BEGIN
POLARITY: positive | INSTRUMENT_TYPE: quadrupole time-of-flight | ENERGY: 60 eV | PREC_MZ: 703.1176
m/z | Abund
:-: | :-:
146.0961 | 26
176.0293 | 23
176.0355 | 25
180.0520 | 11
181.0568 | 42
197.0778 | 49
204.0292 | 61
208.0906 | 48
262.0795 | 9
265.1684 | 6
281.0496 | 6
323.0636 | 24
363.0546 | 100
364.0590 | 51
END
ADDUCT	[2M+Na]+
NEUTRAL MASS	340.0648
FORMULA	C15H17ClN2O3S
FRAGMENTS	146.0961 C10H12N+
SMILES	O=S(=O)(Cc1ccon1)N1CCCCC1c1cccc(Cl)c1
